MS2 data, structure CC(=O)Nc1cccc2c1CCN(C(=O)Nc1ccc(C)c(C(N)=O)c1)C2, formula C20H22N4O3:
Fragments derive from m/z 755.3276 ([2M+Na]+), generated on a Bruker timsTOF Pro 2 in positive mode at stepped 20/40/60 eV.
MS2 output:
dominant (> 30 %): 389.1577 | intermediate (5–30 %): 213.1008, 350.1491
CCS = 258.0
